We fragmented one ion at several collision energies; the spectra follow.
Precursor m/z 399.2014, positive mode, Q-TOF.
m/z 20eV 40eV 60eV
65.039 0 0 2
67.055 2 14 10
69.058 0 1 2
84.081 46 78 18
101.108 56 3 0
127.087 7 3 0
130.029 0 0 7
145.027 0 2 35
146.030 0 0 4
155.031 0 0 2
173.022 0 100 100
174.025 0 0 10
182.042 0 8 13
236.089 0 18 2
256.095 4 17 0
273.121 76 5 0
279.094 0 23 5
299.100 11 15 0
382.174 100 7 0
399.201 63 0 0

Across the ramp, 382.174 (C19H23F3N3O2+) is the base peak at the low end and 173.022 (C8H4F3O+) at the high end.
Q: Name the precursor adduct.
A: [M+H]+
Q: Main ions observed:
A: 382.174 C19H23F3N3O2+, 299.100 C14H14F3N2O2+, 279.094 C14H13F2N2O2+, 273.121 C13H16F3N2O+, 256.095 C13H13F3NO+, 236.089 C13H12F2NO+, 173.022 C8H4F3O+, 145.027 C7H4F3+
Q: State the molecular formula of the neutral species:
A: C19H25F3N4O2
Q: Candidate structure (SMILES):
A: NC(CNC(=O)NC1CCN(C(=O)c2ccccc2C(F)(F)F)CC1)C1CC1
